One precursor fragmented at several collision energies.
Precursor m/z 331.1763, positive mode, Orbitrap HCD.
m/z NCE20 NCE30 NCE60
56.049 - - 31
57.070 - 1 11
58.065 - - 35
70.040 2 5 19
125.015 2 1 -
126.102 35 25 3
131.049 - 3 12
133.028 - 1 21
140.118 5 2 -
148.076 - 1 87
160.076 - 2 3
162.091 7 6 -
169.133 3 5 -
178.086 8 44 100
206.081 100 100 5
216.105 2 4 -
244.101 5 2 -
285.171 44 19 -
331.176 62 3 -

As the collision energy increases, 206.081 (C11H12NO3+) gives way to 178.086 (C10H12NO2+) as the dominant ion.
Adduct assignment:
[M+H]+
Assigned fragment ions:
285.171 C16H21N4O+, 206.081 C11H12NO3+, 178.086 C10H12NO2+, 148.076 C9H10NO+, 133.028 C8H5O2+, 131.049 C9H7O+, 126.102 C6H12N3+, 70.040 C2H4N3+
Formula:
C17H22N4O3
Give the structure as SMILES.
CC(C)Cn1ncnc1CN1CCOc2ccccc2C1C(=O)O
